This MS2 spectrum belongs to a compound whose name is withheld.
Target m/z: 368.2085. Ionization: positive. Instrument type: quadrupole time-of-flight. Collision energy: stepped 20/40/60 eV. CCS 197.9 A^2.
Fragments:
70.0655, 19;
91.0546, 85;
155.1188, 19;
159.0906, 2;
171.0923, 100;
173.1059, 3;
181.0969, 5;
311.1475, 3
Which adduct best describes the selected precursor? [M+H]+
What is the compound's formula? C20H25N5O2
Structure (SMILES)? O=C(NC1CC1)C1CCCN1C(=O)NCc1cnn(Cc2ccccc2)c1
